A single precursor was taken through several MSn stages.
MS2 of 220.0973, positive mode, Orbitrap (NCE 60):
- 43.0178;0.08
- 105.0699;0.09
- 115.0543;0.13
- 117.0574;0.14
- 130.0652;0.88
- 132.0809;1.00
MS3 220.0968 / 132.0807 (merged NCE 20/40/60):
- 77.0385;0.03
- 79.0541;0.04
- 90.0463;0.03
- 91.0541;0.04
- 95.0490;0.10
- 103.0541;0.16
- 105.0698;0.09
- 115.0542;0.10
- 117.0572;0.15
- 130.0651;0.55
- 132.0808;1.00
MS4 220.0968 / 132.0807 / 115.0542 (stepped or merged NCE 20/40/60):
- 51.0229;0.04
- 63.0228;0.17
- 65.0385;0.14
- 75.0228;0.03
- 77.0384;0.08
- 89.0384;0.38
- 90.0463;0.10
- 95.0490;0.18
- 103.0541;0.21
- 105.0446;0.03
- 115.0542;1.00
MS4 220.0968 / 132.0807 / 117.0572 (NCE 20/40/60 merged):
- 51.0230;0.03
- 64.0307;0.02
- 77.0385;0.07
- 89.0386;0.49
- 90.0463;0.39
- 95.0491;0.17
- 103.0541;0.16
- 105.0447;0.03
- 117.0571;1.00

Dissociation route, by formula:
C12H14NO3+, minus C3H4O3 gives C9H10N+, minus H3N gives C9H7+
C12H14NO3+, minus C3H4O3 gives C9H10N+, minus CH3 gives C8H7N+
1. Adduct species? [M+H]+
2. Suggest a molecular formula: C12H13NO3
3. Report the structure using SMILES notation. CC(=O)N1Cc2ccccc2CC1C(=O)O
